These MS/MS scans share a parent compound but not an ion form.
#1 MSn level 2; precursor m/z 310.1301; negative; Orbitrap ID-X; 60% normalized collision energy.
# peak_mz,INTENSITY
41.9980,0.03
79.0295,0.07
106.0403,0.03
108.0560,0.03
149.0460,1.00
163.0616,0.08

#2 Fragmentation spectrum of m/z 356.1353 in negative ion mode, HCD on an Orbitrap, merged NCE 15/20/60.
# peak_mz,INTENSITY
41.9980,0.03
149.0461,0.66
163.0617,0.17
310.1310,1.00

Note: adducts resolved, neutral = 311.1374 from 310.1301 as [M-H]-; 311.1371 from 356.1353 as [M+HCOO]-.
Question: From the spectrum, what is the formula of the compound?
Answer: C16H17N5O2
Question: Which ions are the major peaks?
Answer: from the [M-H]- precursor, 163.0616 C7H7N4O-, 149.0460 C6H5N4O-, 41.9980 CNO-
Question: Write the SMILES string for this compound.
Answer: Cc1ccc(NC(=O)Cn2cnc3c(cnn3C)c2=O)cc1C
